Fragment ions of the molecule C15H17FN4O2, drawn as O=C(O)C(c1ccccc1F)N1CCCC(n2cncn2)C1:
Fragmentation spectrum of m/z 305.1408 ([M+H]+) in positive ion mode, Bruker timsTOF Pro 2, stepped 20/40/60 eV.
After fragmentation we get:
Large | 84.0815 [C5H10N+] / 97.0454 [C6H6F+] / 125.0401 [C7H6FO+] / 236.1095 [C13H15FNO2+]
Medium | 77.0393 / 153.0350 [C8H6FO2+] / 190.1033 [C12H13FN+] / 305.1413 [C15H18FN4O2+]
Small | 105.0341 [C7H5O+] / 109.0453 [C7H6F+] / 153.1139 [C7H13N4+] / 259.1360 [C14H16FN4+]
